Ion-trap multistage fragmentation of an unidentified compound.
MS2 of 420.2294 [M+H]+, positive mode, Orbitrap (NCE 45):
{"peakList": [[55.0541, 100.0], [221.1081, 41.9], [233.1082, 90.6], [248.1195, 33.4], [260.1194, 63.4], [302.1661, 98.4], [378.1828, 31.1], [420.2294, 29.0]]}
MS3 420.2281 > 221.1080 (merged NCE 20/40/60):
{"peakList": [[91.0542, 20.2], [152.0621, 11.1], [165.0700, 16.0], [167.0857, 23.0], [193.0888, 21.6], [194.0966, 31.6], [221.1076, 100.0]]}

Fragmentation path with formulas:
C25H30N3O3+ -(C10H17NO3)-> C15H13N2+
Q: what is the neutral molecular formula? C25H29N3O3
In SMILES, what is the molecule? C(CCCN(c1cnc(-c2ccccc2)c(-c2ccccc2)n1)C(C)C)OCC(=O)O
